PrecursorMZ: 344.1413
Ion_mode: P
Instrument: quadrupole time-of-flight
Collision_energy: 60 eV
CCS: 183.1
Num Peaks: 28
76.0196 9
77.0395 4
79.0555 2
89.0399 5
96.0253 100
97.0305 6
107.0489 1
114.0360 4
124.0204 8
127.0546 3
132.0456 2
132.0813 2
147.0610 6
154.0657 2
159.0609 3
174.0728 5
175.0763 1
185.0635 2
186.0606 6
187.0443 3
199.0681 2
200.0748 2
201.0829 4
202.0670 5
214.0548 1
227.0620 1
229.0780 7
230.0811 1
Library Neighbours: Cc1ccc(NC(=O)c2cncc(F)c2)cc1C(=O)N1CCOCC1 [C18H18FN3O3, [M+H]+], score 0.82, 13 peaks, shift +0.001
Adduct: [M+H]+
Candidate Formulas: C19H22NO3P (+0.9 ppm), C18H18FN3O3 (+2.3 ppm), C11H21N9S2 (-6.1 ppm), C13H16F3N7O (-8.2 ppm); 59 CHNOPSFCl formulas within 10 ppm
Formula: C18H18FN3O3
Fragments: 229.0780 C13H10FN2O+; 124.0204 C6H3FNO+; 96.0253 C5H3FN+
Smiles: Cc1ccc(NC(=O)c2ccc(F)cn2)cc1C(=O)N1CCOCC1
